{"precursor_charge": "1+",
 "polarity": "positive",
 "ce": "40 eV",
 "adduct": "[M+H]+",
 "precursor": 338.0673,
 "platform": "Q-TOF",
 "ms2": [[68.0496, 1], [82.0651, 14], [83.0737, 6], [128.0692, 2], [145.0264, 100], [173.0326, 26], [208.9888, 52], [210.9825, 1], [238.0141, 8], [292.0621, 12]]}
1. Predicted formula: C13H14F3NO4S
2. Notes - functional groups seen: carboxylic acid; sulfonamide; benzene ring; piperidine; trifluoromethyl
3. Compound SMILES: O=C(O)C1CCN(S(=O)(=O)c2cccc(C(F)(F)F)c2)CC1
